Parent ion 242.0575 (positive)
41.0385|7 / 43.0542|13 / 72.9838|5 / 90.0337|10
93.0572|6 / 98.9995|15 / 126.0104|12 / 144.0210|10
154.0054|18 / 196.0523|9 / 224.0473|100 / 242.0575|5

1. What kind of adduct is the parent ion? [M+H]+
2. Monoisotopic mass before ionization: 241.0506
3. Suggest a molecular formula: C11H12ClNO3
4. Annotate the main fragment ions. 224.0473 C11H11ClNO2+, 196.0523 C10H11ClNO+, 154.0054 C7H5ClNO+, 144.0210 C6H7ClNO+, 126.0104 C6H5ClN+, 90.0337 C6H4N+, 43.0542 C3H7+, 41.0385 C3H5+
5. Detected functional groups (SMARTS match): carboxylic acid; amide; benzene ring; aryl chloride
6. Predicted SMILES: O=C(Nc1ccc(Cl)c(C(=O)O)c1)C(C)C
7. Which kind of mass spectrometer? Orbitrap ID-X, MSn scans merged into one pseudo-MS2
8. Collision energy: NCE 20/30/40/60 merged
